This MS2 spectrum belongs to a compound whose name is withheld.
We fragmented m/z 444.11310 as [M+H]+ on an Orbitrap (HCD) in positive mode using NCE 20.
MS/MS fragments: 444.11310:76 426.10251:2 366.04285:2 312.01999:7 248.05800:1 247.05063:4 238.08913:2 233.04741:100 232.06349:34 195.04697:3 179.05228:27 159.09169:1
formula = C22H22ClN3O3S
smiles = O=c1ccc(-c2ccc(Cl)cc2)nn1CCNS(=O)(=O)c1ccc2c(c1)CCCC2
